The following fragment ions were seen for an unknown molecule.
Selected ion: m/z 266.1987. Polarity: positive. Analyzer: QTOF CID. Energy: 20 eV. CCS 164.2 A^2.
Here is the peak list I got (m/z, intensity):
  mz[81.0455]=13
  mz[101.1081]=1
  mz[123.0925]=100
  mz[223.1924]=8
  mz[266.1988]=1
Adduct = [M+H]+
Formula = C13H23N5O
Smiles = NC(=O)N1CCCN(Cc2cnn(C(C)C)c2)CC1
